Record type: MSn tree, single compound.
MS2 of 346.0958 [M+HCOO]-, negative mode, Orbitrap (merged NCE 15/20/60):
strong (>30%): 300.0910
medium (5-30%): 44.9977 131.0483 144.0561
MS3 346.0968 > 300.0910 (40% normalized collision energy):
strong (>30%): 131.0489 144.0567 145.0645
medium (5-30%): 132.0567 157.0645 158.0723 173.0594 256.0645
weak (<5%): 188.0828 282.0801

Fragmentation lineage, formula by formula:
C17H17ClN3O3- -(CH2O2)-> C16H15ClN3O-
Question: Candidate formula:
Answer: C16H16ClN3O
Question: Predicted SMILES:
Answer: OCCNc1nc2ccccc2n1Cc1cccc(Cl)c1
